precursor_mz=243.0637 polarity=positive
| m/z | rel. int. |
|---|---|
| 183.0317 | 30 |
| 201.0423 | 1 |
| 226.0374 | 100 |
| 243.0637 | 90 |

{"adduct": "[M+H]+", "formula": "C9H11ClN4O2", "fragments": "226.0374 C9H9ClN3O2+, 183.0317 C8H8ClN2O+", "neutral_losses": "H3N (ammonia) to 226.0374", "groups": "pyrimidine; aryl chloride", "smiles": "N=C1CCCN1Cc1nc(O)nc(O)c1Cl", "name": "Tipiracil", "instrument": "Orbitrap ID-X", "collision_energy": "15% (normalized)"}
